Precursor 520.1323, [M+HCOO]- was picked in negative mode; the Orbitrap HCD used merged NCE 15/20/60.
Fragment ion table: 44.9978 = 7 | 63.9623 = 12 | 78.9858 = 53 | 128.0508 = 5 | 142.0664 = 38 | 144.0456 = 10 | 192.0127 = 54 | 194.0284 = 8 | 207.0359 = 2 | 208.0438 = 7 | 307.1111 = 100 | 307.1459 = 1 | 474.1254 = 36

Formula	C23H26ClN3O4S
Smiles	CCN(CC)C(=O)Cn1cc(S(=O)(=O)CC(=O)NCc2ccccc2Cl)c2ccccc21
